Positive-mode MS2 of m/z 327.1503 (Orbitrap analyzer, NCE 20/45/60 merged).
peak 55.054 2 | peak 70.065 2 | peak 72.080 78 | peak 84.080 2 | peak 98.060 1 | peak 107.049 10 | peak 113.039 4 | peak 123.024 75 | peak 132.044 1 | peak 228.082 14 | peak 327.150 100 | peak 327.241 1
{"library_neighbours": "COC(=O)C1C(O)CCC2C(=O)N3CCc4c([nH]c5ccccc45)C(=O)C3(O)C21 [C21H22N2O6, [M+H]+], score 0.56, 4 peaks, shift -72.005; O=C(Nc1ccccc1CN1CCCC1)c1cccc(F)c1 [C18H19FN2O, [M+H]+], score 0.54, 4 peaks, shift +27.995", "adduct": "[M+H]+", "candidate_formulas": "C19H19FN2O2 (-0.1 ppm), C11H21ClF2N6O (-1.0 ppm), C21H23ClO (-2.2 ppm); 22 CHNOPSFCl formulas within 5 ppm", "formula": "C19H19FN2O2", "precursor_ion": "C19H20FN2O2+", "fragments": "228.082 C14H11FNO+; 123.024 C7H4FO+; 107.049 C7H7O+; 72.080 C4H10N+", "groups": "amide, benzene ring, pyrrolidine, aryl fluoride", "smiles": "O=C(Nc1ccc(CC(=O)N2CCCC2)cc1)c1cccc(F)c1"}
